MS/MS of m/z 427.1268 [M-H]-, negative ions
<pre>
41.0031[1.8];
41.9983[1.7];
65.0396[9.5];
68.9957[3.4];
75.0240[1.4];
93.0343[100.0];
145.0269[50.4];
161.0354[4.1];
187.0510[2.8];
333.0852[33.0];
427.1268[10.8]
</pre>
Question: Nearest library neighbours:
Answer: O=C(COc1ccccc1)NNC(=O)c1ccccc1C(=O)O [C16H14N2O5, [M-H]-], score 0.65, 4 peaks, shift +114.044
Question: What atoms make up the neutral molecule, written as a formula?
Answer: C23H19F3N2O3
Question: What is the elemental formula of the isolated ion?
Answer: C23H18F3N2O3-
Question: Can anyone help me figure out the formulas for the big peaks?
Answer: 333.0852 C17H12F3N2O2-, 161.0354 C8H5N2O2-, 145.0269 C7H4F3-, 93.0343 C6H5O-, 65.0396 C5H5-
Question: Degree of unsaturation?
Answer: 14
Question: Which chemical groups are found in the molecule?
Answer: amide, benzene ring, trifluoromethyl
Question: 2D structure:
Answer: O=C(NCCOc1ccccc1)c1ccccc1NC(=O)c1ccccc1C(F)(F)F
Question: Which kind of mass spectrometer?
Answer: Orbitrap ID-X, MSn scans merged into one pseudo-MS2
Question: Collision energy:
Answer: NCE 20/30/40/60 merged
